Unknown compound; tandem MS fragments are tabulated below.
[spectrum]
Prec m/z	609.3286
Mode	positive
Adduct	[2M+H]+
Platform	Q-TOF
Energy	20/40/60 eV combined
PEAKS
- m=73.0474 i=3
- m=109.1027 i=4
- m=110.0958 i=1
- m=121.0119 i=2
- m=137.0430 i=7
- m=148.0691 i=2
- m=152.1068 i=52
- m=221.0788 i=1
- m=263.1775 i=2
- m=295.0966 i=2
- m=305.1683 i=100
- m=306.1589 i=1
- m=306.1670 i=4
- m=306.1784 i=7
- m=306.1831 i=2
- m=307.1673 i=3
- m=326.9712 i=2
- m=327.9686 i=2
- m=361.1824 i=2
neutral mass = 304.1609
precursor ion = C34H49N4O2S2+
fragments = 305.1683 C17H25N2OS+; 152.1068 C9H14NO+; 137.0430 C8H9S+
formula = C17H24N2OS
rdbe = 7
groups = amide; secondary amine; thioether; benzene ring; piperidine; pyrrolidine
smiles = CSc1ccc(CNC(=O)CC2CC3CCC(C2)N3)cc1
